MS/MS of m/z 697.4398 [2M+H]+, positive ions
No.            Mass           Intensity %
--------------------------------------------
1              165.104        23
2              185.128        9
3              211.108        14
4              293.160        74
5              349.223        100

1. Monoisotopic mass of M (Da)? 348.2161
2. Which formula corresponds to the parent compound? C18H28N4O3
3. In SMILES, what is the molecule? CC(=O)N1CCOC2CCN(C(=O)c3cn(C(C)(C)C)nc3C)CC21
4. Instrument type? Bruker timsTOF Pro 2
5. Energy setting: 40 eV
6. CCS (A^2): 251.7
